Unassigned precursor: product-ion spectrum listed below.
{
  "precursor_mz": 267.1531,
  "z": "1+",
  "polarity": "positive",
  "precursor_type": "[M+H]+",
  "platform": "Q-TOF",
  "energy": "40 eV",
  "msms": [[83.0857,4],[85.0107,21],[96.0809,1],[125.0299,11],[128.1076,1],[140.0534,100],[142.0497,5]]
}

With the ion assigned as [M+H]+, the free molecule has mass 267.1531 - 1.0073 = 266.1458.
Of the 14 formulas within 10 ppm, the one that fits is C14H22N2OS (+2.0 ppm, RDBE 5).
Explained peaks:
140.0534 C7H10NS+, loss of C7H13NO
125.0299 C6H7NS+, loss of C8H16NO
83.0857 C6H11+, loss of C8H12N2OS
Matched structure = 2-cyclopentyl-N-[1-(2-ethyl-1,3-thiazol-4-yl)ethyl]acetamide, C14H22N2OS, CCc1nc(C(C)NC(=O)CC2CCCC2)cs1
